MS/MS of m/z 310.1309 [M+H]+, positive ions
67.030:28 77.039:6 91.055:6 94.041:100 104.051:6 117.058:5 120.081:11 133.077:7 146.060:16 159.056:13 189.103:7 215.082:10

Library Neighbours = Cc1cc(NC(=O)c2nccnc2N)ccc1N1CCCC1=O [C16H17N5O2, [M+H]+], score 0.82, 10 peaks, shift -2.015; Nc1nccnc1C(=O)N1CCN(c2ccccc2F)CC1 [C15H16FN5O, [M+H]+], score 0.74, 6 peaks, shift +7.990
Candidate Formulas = C16H15N5O2 (+3.4 ppm), C12H20FNO7 (+4.0 ppm), C7H18F3N5O5 (-7.7 ppm); 32 CHNOPSFCl formulas within 10 ppm
Formula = C16H15N5O2
Fragments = 215.082 C12H11N2O2+; 189.103 C11H13N2O+; 117.058 C8H7N+; 104.051 C7H6N+; 94.041 C4H4N3+; 91.055 C7H7+; 77.039 C6H5+
Smiles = Cc1coc(-c2cc(NC(=O)c3nccnc3N)ccc2C)n1
Instrument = Bruker timsTOF Pro 2
Collision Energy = 60 eV
